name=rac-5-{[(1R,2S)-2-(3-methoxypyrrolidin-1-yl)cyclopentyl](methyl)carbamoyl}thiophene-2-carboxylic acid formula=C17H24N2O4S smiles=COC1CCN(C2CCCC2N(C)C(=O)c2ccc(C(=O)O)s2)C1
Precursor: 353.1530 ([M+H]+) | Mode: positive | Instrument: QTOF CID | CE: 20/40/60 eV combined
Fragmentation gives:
98.0973|2 [C6H12N+]; 110.9906|9 [C5H3OS+]; 154.9804|41 [C6H3O3S+]; 186.0229|15 [C7H8NO3S+]; 252.0704|100 [C12H14NO3S+]; 353.1539|14 [C17H25N2O4S+]
CCS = 184.6
